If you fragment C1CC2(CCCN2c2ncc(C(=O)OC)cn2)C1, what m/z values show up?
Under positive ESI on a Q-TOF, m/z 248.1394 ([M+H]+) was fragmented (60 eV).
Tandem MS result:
77.038:999 79.029:935 94.040:930 107.024:918 166.062:826 137.035:714 134.036:633 91.055:587 67.055:576 122.036:513 79.054:480 84.045:365 106.040:355 80.013:325 93.045:242 82.029:241
CCS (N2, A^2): 156.6
